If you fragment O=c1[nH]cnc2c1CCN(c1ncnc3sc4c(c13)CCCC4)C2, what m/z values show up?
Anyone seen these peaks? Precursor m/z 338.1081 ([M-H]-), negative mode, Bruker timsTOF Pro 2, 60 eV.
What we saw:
Less abundant (5-30%) | 108.0330, 133.0280, 134.0359, 149.0186, 150.0376, 176.0405, 202.0424
Abundant (30-100%) | 90.0350, 121.0403, 133.0410, 176.0283, 204.0600
Collision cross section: 183.3
